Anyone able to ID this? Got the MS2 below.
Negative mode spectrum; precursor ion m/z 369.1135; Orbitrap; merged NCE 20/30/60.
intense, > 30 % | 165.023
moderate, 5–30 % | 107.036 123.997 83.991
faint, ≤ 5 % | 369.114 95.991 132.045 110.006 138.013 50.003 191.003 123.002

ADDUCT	[M-H]-
NEUTRAL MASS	370.1212
FORMULA	C17H18N6O2S
GROUPS	amide; urea; benzene ring; pyrazole; thiazole
SMILES	CN(C)C(=O)Cc1ccccc1NC(=O)Nc1cn[nH]c1-c1nccs1
